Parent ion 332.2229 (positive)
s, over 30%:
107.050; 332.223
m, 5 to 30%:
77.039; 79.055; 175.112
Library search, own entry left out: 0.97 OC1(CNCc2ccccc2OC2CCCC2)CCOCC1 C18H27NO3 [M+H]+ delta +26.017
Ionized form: [M+H]+
Neutral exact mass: 331.2147
Neutral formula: C20H29NO3
Assigned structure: c1ccc(OC2CCCC2)c(CN2CCOC3(CCOCC3)C2)c1
Instrument: Bruker timsTOF Pro 2
Collision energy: stepped 20/40/60 eV
CCS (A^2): 178.6
